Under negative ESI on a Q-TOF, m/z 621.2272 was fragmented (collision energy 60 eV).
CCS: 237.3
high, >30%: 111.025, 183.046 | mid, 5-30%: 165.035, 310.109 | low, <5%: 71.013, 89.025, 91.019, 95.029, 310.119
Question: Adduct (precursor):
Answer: [2M-H]-
Question: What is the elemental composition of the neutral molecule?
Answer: C15H18FNO5
Question: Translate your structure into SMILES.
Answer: c1c(F)cccc1OC(C)C(=O)N1CCOC(CC(=O)O)C1
